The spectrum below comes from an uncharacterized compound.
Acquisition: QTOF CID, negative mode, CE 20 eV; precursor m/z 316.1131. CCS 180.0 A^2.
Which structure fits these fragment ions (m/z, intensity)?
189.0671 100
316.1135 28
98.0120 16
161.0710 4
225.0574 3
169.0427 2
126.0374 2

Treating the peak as [M-H]- leaves a neutral of 316.1131 + 1.0073 = 317.1204 Da.
formula_candidates=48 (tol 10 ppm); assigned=C16H19N3O2S; error=+1.8 ppm; rdbe=9
Top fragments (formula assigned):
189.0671 C10H9N2O2-, loss of C6H9NS
161.0710 C9H9N2O-, loss of C7H9NOS
98.0120 C3H2N2O2-, loss of C13H16NS
Suggested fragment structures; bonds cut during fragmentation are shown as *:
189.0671 *C(=O)NC(Cc1ccccc1)C(N)=O
161.0710 *NC(Cc1ccccc1)C(N)=O
98.0120 *C(=O)NC(*)C(N)=O
Matched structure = 3-phenyl-2-[(2-propyl-1,3-thiazol-5-yl)formamido]propanamide, C16H19N3O2S, CCCc1ncc(C(=O)NC(Cc2ccccc2)C(N)=O)s1
